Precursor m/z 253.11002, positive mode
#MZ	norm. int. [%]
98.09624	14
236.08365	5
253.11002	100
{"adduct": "[M+H]+", "formula": "C13H17ClN2O", "neutral_losses": "H3N (ammonia) to 236.08365", "smiles": "O=C(NC1CCCNCC1)c1cccc(Cl)c1", "instrument": "Orbitrap ID-X", "collision_energy": "NCE 15%"}
